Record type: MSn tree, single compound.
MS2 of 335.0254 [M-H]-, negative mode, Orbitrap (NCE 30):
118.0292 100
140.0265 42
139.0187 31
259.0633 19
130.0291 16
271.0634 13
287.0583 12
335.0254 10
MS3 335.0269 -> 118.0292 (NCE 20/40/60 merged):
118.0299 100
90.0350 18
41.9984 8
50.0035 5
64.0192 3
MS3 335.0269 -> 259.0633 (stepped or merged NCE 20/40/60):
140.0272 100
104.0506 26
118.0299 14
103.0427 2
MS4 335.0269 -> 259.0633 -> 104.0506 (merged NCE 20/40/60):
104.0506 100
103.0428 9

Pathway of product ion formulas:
C15H12ClN2O3S- -(C8H8ClNO2S)-> C7H4NO-
formula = C15H13ClN2O3S
smiles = Cc1ccc(NS(=O)(=O)Cc2noc3ccccc23)c(Cl)c1
